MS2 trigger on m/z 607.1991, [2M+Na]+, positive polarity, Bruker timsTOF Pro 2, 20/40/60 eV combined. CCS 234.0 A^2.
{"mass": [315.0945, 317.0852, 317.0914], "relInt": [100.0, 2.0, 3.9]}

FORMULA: C15H17FN2OS
